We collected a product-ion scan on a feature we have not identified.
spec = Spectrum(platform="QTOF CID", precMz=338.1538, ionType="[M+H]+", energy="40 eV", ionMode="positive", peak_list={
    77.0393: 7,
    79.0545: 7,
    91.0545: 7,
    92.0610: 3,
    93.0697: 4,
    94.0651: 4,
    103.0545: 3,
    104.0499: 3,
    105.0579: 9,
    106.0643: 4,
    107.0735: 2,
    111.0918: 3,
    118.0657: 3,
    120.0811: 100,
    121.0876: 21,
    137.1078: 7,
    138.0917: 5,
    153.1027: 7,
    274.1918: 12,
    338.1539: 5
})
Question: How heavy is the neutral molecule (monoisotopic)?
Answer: 337.1460
Question: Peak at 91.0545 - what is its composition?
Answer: C7H7+
Question: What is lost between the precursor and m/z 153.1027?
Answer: C8H11NO2S
Question: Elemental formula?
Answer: C16H23N3O3S
Question: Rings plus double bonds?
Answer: 7
Question: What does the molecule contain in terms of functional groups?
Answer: lactam; aniline nitrogen; sulfonamide; benzene ring; piperidine
Question: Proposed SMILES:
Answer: CN(C)c1cccc(S(=O)(=O)N2CCC3(CC2)CNC(=O)C3)c1
